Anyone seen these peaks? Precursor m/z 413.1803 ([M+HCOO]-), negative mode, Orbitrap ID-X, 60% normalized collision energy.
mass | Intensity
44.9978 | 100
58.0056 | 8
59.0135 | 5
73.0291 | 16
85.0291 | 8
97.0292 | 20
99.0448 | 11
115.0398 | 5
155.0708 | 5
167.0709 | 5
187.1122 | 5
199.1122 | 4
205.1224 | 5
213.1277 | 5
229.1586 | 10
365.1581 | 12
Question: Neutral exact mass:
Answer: 368.1835
Question: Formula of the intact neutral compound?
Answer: C19H28O7
Question: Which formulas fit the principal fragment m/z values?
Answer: 229.1586 C16H21O-; 99.0448 C5H7O2-; 97.0292 C5H5O2-; 73.0291 C3H5O2-; 44.9978 CHO2-
Question: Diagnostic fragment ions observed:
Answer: 59.0135 = acetate or sugar cross-ring ion
Question: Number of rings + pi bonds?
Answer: 6
Question: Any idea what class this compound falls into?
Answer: Lipids and lipid-like molecules > Prenol lipids > Terpene lactones
Question: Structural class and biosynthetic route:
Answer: Terpenoids > Triterpenoids
Question: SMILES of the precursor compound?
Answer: C=C1CC(O)C(O)C2(C)C1C(O)C1OC(=O)C3C(C)C(O)C(O)C2C13C
Question: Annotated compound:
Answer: Longilactone, delta-4(18)-Isomer, 2alpha-alcoho
Question: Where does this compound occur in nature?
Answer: Eurycoma longifolia
